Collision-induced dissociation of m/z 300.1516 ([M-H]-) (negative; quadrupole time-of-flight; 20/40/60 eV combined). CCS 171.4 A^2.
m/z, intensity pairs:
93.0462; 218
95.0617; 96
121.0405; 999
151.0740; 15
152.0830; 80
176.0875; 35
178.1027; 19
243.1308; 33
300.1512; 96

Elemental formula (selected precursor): C17H19FN3O-
Empirical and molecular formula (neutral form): C17H20FN3O
Best-matching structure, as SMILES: n1[nH]c(C)cc1CC(=O)N(C)C(c1ccc(F)cc1)C1CC1
